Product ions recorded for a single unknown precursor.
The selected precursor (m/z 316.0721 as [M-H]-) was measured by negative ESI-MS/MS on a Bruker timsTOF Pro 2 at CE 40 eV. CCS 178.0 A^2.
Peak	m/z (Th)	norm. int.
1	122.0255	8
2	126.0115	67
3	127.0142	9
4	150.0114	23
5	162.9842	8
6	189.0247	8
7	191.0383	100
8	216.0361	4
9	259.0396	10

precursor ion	C13H11ClN7O-
formula	C13H12ClN7O
rdbe	11
name	1-(4-chlorophenyl)-N,5-dimethyl-N-(1H-1,2,3,4-tetrazol-5-yl)-1H-pyrazole-4-carboxamide
smiles	Cc1c(C(=O)N(C)c2nnn[nH]2)cnn1-c1ccc(Cl)cc1
